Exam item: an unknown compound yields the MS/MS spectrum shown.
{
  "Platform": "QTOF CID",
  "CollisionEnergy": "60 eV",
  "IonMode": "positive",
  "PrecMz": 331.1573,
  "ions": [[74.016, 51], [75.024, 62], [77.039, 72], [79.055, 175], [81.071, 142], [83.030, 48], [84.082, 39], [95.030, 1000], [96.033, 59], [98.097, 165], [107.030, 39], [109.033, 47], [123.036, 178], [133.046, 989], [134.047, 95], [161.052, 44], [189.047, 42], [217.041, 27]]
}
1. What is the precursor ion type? [M+H]+
2. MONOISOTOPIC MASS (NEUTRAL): 330.1492
3. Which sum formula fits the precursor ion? C17H20FN4O2+
4. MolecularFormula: C17H19FN4O2
5. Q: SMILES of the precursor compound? NCC1CCCCN1C(=O)c1ccc(=O)n(-c2ccc(F)cc2)n1
6. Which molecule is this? 6-[2-(aminomethyl)piperidine-1-carbonyl]-2-(4-fluorophenyl)-2,3-dihydropyridazin-3-one
